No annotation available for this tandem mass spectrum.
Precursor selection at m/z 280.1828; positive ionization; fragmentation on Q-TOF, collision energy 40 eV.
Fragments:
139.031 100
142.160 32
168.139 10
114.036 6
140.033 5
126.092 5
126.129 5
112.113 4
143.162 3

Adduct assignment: [M+H]+
Neutral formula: C15H22FN3O
Annotated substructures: urea, pyridine, piperidine, aryl fluoride
In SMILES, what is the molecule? CC(C)(C)C1CCN(C(=O)Nc2ccncc2F)CC1
Proper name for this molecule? 4-tert-butyl-N-(3-fluoropyridin-4-yl)piperidine-1-carboxamide
